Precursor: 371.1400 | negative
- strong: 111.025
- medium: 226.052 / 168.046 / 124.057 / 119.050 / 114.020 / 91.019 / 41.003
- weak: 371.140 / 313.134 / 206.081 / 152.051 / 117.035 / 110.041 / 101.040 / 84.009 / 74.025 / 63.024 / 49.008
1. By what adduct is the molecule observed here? [M-H]-
2. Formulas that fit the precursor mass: C15H21F5N2O3 (+0.1 ppm), C15H24N4O5S (+1.4 ppm), C20H21FN2O4 (-3.4 ppm); 48 CHNOPSFCl formulas within 5 ppm
3. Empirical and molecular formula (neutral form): C20H21FN2O4
4. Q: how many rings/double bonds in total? 11
5. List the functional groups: amide, benzene ring, morpholine, aryl fluoride
6. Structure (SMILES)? O=C(COc1ccc(F)cc1)NCC(=O)N1CCOC(c2ccccc2)C1
7. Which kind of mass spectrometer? Orbitrap ID-X, MSn scans merged into one pseudo-MS2
8. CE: stepped or merged NCE 20/30/40/60
